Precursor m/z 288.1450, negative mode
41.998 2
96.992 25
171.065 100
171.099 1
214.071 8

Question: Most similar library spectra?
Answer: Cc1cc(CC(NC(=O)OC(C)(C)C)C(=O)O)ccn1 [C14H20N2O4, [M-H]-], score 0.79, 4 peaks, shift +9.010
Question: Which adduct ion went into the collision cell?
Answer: [M-H]-
Question: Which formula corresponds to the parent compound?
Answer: C13H23NO6
Question: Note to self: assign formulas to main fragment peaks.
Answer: 214.071 C9H12NO5-; 96.992 C4HO3-
Question: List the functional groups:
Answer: carboxylic acid, ester, carbamate
Question: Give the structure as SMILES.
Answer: CC(C)(C)OC(=O)CC(NC(=O)OC(C)(C)C)C(=O)O
Question: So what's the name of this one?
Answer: BOC-D-ASP(OTBU)-OH
Question: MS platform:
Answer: Orbitrap ID-X
Question: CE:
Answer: NCE 20%
